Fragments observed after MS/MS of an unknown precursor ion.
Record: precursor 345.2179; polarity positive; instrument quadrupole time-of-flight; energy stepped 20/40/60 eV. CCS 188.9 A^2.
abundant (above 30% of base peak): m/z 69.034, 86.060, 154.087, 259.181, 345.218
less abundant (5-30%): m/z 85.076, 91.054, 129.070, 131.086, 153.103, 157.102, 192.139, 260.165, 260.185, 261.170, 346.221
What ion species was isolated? [M+H]+
Which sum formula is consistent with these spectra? C20H28N2O3
Structure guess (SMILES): O=C(CCCNC(=O)C1CC1)NCC1(c2ccccc2)CCOCC1
